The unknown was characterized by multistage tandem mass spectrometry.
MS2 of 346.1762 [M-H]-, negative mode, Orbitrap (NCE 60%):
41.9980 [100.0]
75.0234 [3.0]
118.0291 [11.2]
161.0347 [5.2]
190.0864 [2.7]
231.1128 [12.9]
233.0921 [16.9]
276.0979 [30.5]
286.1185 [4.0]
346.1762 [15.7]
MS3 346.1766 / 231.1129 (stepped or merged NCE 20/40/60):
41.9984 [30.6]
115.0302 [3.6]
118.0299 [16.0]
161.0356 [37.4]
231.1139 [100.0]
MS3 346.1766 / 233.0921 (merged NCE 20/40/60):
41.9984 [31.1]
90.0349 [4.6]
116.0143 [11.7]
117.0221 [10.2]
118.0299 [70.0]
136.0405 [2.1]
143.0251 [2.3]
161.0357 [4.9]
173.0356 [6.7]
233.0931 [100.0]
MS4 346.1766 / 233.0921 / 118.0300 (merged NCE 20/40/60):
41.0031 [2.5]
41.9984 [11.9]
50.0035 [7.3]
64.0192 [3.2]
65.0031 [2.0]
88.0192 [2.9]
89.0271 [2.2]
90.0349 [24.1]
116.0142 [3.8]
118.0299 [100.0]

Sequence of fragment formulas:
C18H24N3O4-, minus C5H9NO2 gives C13H15N2O2-
C18H24N3O4-, minus C6H11NO gives C12H13N2O3-
{"formula": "C18H25N3O4", "smiles": "CCCCCn1c(=O)[nH]c2cc(C(=O)NCCCOC)ccc2c1=O"}
